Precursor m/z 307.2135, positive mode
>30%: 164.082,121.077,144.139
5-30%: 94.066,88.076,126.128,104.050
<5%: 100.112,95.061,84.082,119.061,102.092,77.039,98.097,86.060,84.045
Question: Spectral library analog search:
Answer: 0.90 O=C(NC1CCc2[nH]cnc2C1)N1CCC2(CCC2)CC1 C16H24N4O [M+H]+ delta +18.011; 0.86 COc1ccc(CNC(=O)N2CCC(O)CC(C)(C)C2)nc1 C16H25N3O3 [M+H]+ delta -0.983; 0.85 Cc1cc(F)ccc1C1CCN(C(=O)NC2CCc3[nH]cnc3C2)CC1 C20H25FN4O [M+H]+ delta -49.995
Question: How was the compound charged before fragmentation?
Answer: [M+H]+
Question: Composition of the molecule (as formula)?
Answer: C16H26N4O2
Question: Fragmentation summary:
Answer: 164.082 C8H10N3O+; 144.139 C8H18NO+; 121.077 C7H9N2+
Question: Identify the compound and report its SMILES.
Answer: CC(C)C1CN(C(=O)NC2CCc3[nH]cnc3C2)CCCO1
Question: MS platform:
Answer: Bruker timsTOF Pro 2
Question: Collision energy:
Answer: 40 eV
Question: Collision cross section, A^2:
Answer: 180.3
